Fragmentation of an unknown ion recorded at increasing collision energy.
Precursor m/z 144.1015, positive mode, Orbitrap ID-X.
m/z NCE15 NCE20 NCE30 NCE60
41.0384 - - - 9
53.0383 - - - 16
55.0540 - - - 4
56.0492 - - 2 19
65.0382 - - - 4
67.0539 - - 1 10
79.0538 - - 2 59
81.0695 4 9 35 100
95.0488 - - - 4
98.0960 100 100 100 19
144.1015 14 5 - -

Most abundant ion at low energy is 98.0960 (C6H12N+); at high energy it is 81.0695 (C6H9+).
{"adduct": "[M+H]+", "fragments": "98.0960 C6H12N+, 81.0695 C6H9+, 79.0538 C6H7+, 56.0492 C3H6N+, 53.0383 C4H5+", "formula": "C7H13NO2", "class": "Organic acids and derivatives > Carboxylic acids and derivatives", "smiles": "NC(C(=O)O)C1CCCC1", "name": "Cyclopentylglycine"}
